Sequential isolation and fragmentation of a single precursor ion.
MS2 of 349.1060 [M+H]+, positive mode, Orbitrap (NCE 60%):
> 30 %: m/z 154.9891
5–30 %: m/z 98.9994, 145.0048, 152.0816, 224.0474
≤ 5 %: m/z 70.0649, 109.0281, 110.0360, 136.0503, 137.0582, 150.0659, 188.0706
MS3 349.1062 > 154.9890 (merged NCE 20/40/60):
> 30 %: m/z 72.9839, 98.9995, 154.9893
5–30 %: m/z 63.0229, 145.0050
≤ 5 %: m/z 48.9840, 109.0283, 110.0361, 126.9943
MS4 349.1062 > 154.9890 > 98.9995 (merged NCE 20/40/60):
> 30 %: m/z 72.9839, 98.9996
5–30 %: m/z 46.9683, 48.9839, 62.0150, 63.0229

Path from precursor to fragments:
C16H18ClN4O3+ -(C9H14N4O)-> C7H4ClO2+ -(C2O2)-> C5H4Cl+
Molecular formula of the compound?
C16H17ClN4O3
Propose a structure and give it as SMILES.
COc1cc(N2CCN(C(=O)c3cc(O)ccc3Cl)CC2)ncn1
